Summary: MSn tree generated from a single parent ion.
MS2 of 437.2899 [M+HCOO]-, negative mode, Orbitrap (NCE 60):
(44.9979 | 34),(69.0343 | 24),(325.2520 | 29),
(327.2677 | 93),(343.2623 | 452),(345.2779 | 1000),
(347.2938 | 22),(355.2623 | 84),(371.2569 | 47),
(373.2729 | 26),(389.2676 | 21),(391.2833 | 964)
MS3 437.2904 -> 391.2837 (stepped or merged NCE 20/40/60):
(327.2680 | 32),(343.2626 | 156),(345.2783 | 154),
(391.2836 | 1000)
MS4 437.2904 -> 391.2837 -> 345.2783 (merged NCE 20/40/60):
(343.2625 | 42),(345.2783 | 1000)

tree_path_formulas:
C25H41O6- -(CH2O2)-> C24H39O4- -(CH2O2)-> C23H37O2-
FORMULA: C24H40O4
CLASS: Bile acids, alcohols and derivatives
NP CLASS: Terpenoids / Steroids / Cholane steroids
NAME: Deoxycholic acid
SMILES: CC(CCC(=O)O)C1CCC2C3CCC4CC(O)CCC4(C)C3CC(O)C12C
MAIN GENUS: Homo
